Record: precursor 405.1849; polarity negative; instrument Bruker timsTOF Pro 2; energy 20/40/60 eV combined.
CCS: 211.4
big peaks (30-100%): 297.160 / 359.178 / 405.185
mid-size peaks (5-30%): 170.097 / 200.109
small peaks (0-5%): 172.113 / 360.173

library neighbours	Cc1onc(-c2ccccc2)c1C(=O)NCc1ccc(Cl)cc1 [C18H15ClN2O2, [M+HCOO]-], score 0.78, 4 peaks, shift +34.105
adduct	[M+HCOO]-
candidate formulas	C20H28N2O2S (-1.3 ppm), C14H27F3N2O5 (-1.4 ppm), C15H31F3N2S2 (-3.8 ppm), C14H26FN6O2P (+7.8 ppm); 59 CHNOPSFCl formulas within 10 ppm
formula	C20H28N2O2S
rdbe	8
smiles	CCSC1(CNC(=O)NC2c3ccccc3CC23CCOCC3)CC1
name	1-{1,3-dihydrospiro[indene-2,4'-oxan]-3-yl}-3-{[1-(ethylsulfanyl)cyclopropyl]methyl}urea
